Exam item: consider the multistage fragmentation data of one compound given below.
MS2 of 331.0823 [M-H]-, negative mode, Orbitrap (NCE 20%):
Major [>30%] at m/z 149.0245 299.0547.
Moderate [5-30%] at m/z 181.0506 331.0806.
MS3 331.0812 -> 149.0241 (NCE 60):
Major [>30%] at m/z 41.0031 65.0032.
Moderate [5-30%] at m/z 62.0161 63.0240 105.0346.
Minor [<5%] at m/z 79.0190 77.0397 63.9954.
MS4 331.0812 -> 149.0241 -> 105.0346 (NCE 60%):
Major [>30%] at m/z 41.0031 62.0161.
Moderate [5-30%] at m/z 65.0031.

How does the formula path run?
C17H15O7- -(C9H10O4)-> C8H5O3- -(CO2)-> C7H5O-
- Formula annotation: C17H16O7
- Biosynthetic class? Polyketides > Aromatic polyketides
- Name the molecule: Sulochrin
- Identify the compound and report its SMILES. COC(=O)c1cc(O)cc(OC)c1C(=O)c1c(O)cc(C)cc1O
- In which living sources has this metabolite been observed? Aspergillus terreus, Penicillium glabrum, Penicillium implicatum, Aspergillus wentii
